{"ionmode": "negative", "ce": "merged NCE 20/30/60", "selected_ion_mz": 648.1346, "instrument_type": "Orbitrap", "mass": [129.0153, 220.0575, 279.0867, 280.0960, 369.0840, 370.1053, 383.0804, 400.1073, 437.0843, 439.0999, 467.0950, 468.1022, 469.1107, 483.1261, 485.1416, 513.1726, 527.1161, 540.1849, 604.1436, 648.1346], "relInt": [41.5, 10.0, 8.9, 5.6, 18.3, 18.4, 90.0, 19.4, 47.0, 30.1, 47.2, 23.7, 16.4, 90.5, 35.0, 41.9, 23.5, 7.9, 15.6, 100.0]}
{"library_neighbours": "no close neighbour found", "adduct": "[M-H]-", "neutral_mass": "649.1443", "formula": "C31H25F2N5O7S", "fragments": "604.1436 C30H24F2N5O5S-", "smiles": "COc1ncc(-c2ccc3c(Nc4cc(Oc5cc(F)cc(F)c5)cc(C(=O)O)c4)c(S(=O)(=O)NC4CC4)cnc3c2)c(OC)n1"}
